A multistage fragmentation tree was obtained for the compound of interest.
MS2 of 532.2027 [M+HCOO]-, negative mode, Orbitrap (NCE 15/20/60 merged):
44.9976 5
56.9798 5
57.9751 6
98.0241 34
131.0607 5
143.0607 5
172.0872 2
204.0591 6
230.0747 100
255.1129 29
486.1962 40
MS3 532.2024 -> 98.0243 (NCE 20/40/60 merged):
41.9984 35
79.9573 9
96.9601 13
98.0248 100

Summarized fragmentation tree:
C28H30N5O4S- -(C24H26N4O2S)-> C4H4NO2-
{"formula": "C27H29N5O2S", "smiles": "Cc1ccc2[nH]cc(CCNC(=O)CCC(=O)N3CCSc4c3c(C)nn4-c3ccccc3)c2c1"}
